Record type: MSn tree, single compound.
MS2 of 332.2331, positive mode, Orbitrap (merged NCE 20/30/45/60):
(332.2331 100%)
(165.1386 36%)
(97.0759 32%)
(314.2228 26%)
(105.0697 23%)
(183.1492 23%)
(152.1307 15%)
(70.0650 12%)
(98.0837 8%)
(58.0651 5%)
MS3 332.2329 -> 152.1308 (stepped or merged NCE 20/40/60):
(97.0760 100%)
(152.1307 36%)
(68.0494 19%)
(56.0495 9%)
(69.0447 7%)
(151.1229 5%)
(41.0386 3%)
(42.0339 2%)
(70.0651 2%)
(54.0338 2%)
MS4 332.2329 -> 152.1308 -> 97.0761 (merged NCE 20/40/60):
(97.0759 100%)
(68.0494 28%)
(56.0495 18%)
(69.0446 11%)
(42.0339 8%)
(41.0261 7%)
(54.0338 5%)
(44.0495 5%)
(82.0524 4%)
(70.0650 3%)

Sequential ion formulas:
C19H30N3O2+ -(C10H14NO2)-> C9H16N2+ -(C4H7)-> C5H9N2+
Adduct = [M+H]+
Formula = C19H29N3O2
Smiles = Cc1ccc(CNC(=O)CN2CCN(CC(O)C3CC3)CC2)cc1
